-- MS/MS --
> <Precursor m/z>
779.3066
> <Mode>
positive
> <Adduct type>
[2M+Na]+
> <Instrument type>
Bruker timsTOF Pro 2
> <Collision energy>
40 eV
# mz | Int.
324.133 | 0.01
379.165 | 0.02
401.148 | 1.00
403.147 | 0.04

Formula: C22H22N2O4
Precursor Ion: C44H44N4NaO8+
Rdbe: 13
